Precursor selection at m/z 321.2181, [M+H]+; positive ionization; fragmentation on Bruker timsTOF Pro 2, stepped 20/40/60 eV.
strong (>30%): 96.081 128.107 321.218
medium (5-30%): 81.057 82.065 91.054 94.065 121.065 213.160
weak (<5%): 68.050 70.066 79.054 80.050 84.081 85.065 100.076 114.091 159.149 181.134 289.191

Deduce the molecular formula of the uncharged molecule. C18H28N2O3. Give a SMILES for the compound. COC1CC(CN(C)C(=O)CCOc2cccc(C)c2)N(C)C1.
